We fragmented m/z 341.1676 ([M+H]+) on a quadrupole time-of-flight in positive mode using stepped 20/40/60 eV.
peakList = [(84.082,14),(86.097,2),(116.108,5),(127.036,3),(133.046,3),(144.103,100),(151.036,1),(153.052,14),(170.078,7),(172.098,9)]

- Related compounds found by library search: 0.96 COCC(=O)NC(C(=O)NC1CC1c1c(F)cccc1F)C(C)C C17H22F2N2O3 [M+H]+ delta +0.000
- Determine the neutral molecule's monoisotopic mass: 340.1598
- Which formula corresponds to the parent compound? C17H22F2N2O3
- Can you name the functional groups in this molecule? amide; methoxy; benzene ring; aryl fluoride
- Exam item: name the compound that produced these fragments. (2S)-N-[2-(2,4-difluorophenyl)cyclopropyl]-2-(2-methoxyacetamido)-3-methylbutanamide
- What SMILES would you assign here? COCC(=O)NC(C(=O)NC1CC1c1ccc(F)cc1F)C(C)C
